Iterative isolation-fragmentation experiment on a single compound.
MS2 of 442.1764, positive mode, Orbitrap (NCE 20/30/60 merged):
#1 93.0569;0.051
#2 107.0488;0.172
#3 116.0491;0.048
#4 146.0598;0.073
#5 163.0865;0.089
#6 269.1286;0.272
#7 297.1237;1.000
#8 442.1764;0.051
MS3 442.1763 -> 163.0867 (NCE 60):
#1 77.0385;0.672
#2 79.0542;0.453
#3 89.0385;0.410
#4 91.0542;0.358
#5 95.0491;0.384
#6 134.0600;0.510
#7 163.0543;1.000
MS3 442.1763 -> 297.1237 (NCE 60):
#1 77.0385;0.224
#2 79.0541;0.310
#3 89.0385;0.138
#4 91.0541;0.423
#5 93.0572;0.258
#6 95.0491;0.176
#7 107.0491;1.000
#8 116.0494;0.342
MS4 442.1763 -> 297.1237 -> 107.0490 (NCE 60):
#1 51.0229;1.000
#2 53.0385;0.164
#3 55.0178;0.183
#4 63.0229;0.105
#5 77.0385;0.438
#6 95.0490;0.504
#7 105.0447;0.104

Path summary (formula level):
C26H24N3O4+ -(C17H13NO3)-> C9H11N2O+
C26H24N3O4+ -(C9H7NO)-> C17H17N2O3+ -(C10H10N2O2)-> C7H7O+
What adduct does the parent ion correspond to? [M+H]+
What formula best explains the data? C26H23N3O4
Give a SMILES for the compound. COc1ccc(C=NNC(=O)COc2ccccc2)cc1COc1cccc2cccnc12
